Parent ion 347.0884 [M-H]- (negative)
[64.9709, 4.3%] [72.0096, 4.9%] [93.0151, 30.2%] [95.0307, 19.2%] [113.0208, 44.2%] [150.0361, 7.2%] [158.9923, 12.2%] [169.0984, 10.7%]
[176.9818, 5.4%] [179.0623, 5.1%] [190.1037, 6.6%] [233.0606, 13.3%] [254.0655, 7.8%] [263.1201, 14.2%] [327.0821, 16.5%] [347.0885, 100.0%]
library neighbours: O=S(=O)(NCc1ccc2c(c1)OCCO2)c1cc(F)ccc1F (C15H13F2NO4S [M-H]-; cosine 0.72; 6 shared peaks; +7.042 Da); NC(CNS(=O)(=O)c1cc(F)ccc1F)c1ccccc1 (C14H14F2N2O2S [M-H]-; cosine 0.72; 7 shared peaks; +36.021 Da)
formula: C14H18F2N2O4S
fragments: 113.0208 C6H3F2-, 95.0307 C6H4F-, 93.0151 C6H2F-
groups: amide, alcohol, sulfonamide, benzene ring, aryl fluoride
smiles: O=C(CNS(=O)(=O)c1c(F)cccc1F)NCC1(O)CCCC1
instrument: Bruker timsTOF Pro 2
collision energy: 20/40/60 eV combined
ccs: 176.6
